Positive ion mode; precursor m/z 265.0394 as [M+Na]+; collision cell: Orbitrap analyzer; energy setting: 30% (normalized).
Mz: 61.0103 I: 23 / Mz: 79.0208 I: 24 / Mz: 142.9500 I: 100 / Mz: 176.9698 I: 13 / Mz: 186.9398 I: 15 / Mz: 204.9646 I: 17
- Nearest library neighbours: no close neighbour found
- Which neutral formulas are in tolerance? C7H13Cl2FN4 (+0.2 ppm), C10H8F2N2O3 (-0.5 ppm), C6H7FN8S (+1.4 ppm), C14H11O2P (+2.1 ppm); 13 CHNOPSFCl formulas within 5 ppm
- What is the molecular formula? C10H8F2N2O3
